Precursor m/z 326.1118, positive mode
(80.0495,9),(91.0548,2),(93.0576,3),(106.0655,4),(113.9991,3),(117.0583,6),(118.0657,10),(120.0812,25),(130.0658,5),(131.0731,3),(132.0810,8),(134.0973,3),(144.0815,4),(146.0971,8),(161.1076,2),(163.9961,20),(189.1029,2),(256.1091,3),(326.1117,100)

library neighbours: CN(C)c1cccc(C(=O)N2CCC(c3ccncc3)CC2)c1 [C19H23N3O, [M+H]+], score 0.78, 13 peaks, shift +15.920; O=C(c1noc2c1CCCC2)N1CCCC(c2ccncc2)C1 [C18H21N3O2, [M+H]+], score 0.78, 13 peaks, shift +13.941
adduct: [M+H]+
neutral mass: 325.1038
candidate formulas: C15H14F3N3O2 (+2.2 ppm), C10H15ClF3N7 (+4.8 ppm), C8H19F4N5S2 (+8.4 ppm), C10H12F5N7 (-9.0 ppm); 59 CHNOPSFCl formulas within 10 ppm
formula: C15H14F3N3O2
fragments: 163.9961 C5HF3NO2+, 132.0810 C9H10N+, 120.0812 C8H10N+, 106.0655 C7H8N+, 80.0495 C5H6N+
groups: amide, pyridine, piperidine, trifluoromethyl
smiles: O=C(c1ncoc1C(F)(F)F)N1CCC(c2ccncc2)CC1
instrument: Bruker timsTOF Pro 2
collision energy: stepped 20/40/60 eV
ccs: 175.3
